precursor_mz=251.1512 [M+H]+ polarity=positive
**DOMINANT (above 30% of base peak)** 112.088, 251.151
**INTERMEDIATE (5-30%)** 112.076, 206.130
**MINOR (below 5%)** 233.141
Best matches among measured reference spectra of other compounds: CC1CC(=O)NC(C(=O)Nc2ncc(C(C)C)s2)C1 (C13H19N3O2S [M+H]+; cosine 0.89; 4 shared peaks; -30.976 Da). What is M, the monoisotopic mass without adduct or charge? 250.1430. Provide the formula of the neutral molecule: C12H18N4O2. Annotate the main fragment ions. 206.130 C11H16N3O+; 112.088 C5H10N3+; 112.076 C6H10NO+. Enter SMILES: Cc1cc(NC(=O)C2CC(C)CC(=O)N2)nn1C. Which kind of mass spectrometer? Bruker timsTOF Pro 2. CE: 20 eV. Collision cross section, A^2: 164.0.
